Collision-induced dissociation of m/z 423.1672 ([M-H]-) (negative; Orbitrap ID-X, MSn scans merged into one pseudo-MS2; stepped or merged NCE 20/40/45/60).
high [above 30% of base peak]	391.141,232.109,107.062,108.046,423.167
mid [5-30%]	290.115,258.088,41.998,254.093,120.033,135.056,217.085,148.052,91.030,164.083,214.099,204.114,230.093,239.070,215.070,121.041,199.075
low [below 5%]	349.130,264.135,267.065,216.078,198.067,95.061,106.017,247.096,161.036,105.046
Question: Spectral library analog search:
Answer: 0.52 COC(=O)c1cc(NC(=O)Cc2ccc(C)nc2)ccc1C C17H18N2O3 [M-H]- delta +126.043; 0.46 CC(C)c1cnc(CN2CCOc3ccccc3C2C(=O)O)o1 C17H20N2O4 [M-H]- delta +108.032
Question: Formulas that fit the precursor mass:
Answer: C22H24N4O5 (-0.5 ppm), C25H29ClN2S (+1.1 ppm), C15H29F4N2O5P (-1.3 ppm); 79 CHNOPSFCl formulas within 5 ppm
Question: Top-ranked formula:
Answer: C22H24N4O5
Question: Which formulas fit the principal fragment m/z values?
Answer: 391.141 C21H19N4O4-, 258.088 C13H12N3O3-, 108.046 C6H6NO-
Question: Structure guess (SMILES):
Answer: COC(=O)C1CCN(C(=O)c2cn(C)c3c(=O)n(Cc4ccccc4)c(=O)[nH]c23)CC1
